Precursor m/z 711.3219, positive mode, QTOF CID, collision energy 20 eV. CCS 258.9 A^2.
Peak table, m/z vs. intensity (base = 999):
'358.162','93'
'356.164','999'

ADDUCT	[2M+H]+
FORMULA	C16H25N3O4S
